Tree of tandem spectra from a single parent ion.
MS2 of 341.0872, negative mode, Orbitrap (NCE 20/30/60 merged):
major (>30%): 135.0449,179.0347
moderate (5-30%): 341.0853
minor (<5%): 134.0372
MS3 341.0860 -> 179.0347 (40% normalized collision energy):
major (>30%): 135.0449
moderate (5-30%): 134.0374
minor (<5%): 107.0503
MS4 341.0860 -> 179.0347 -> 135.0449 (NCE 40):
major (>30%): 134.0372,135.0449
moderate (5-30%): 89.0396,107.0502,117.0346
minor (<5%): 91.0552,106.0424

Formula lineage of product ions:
C15H17O9- -(C6H10O5)-> C9H7O4- -(CO2)-> C8H7O2-
adduct	[M-H]-
formula	C15H18O9
smiles	O=C(O)C=Cc1ccc(O)c(OC2OC(CO)C(O)C(O)C2O)c1
name	Caffeic acid 3-glucoside
